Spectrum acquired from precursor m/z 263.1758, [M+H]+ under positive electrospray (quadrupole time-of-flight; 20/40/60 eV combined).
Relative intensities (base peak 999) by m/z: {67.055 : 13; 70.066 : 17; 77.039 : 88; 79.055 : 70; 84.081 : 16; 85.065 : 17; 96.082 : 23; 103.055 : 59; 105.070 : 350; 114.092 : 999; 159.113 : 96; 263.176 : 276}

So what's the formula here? C15H22N2O2. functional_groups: amide, alcohol, tertiary amine, benzene ring, pyrrolidine. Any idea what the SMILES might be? CC(NC(=O)CN1CCCC1CO)c1ccccc1.
